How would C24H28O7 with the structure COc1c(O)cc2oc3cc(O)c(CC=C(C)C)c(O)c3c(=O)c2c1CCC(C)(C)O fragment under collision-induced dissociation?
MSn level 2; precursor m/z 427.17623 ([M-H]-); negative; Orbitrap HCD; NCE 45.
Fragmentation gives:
[353.10120,100.0]
[339.08533,53.2]
[395.14822,21.4]
[412.15091,13.7]
[369.09622,10.0]
[397.12799,6.8]
[311.09189,5.5]
[427.17602,5.4]
[297.03821,4.1]
[311.05304,3.7]
[354.11032,3.5]
[357.09607,2.8]
